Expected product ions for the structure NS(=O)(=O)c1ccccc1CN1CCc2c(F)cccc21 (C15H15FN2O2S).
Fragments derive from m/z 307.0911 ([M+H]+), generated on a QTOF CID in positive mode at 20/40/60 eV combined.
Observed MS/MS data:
[91.055,3%] / [109.011,5%] / [109.046,13%] C7H6F+ / [134.007,12%] / [136.057,100%] C8H7FN+ / [137.064,82%] / [152.052,3%] C8H10NS+ / [153.001,2%] C7H5O2S+ / [170.028,3%] C7H8NO2S+ / [183.061,2%] C13H8F+
[197.071,3%] / [198.072,8%] C13H9FN+ / [204.081,3%] / [206.097,3%] C15H12N+ / [211.080,7%] / [224.088,12%] C15H11FN+ / [226.103,27%] C15H13FN+ / [290.065,21%] C15H13FNO2S+ / [307.092,64%] C15H16FN2O2S+
CCS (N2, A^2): 161.4
